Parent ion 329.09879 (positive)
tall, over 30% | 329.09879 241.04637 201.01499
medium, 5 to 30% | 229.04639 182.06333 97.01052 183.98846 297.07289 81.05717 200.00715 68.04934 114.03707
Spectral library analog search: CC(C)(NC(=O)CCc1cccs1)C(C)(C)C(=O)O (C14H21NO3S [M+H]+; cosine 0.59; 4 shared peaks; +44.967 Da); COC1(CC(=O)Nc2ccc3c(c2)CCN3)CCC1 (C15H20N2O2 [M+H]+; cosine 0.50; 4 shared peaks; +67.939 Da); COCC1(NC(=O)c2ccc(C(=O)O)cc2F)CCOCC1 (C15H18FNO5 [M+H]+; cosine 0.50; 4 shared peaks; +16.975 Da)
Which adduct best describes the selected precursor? [M+H]+
Possible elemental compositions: C14H20N2O3S2 (-0.1 ppm), C19H14F2O3 (+1.3 ppm), C12H22FO5PS (+1.7 ppm), C7H17F4N4O4P (-2.6 ppm), C16H21ClO3S (+4.6 ppm); 36 CHNOPSFCl formulas within 5 ppm
Which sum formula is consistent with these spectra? C14H20N2O3S2
Which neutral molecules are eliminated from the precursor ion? CH4O (methanol) to 297.07289
Which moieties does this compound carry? ester, methoxy, thioether, pyrimidine
Connectivity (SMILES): CCC(Sc1nc2c(c(=O)n1CC)SC(C)C2)C(=O)OC
Instrument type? Orbitrap ID-X, MSn scans merged into one pseudo-MS2
Collision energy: merged NCE 20/40/45/60
